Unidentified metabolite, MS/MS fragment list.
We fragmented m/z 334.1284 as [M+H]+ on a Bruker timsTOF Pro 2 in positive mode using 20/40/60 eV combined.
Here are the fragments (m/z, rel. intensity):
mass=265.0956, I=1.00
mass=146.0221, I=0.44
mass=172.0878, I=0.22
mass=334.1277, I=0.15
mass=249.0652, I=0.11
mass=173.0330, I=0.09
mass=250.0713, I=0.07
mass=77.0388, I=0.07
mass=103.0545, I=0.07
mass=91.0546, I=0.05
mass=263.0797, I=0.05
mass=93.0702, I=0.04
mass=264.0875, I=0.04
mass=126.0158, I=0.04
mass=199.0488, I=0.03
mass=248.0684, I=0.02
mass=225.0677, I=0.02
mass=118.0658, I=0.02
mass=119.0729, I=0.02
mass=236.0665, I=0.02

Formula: C16H14F3N5
What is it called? N-({3-[(1H-1,2,4-triazol-1-yl)methyl]phenyl}methyl)-4-(trifluoromethyl)pyridin-2-amine
Enter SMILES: FC(F)(F)c1ccnc(NCc2cccc(Cn3cncn3)c2)c1
